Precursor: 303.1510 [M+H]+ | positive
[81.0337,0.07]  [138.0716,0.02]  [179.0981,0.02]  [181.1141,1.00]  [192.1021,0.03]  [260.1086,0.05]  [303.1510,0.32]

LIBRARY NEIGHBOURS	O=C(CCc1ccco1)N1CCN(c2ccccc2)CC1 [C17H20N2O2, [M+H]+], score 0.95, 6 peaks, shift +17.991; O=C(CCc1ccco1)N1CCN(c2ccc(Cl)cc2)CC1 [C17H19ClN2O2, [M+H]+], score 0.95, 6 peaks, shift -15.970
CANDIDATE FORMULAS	C17H19FN2O2 (+2.2 ppm), C16H24ClFO2 (-3.8 ppm), C12H20ClFN6 (+5.0 ppm), C12H22N4O3S (+8.1 ppm), C12H17F3N6 (-9.8 ppm); 30 CHNOPSFCl formulas within 10 ppm
FORMULA	C17H19FN2O2
FRAGMENTS	260.1086 C15H15FNO2+, 192.1021 C11H14NO2+, 181.1141 C10H14FN2+, 81.0337 C5H5O+
GROUPS	amide, aniline nitrogen, benzene ring, piperazine, furan, aryl fluoride
SMILES	O=C(CCc1ccco1)N1CCN(c2ccccc2F)CC1
INSTRUMENT	Bruker timsTOF Pro 2
COLLISION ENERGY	20 eV
CCS	171.2
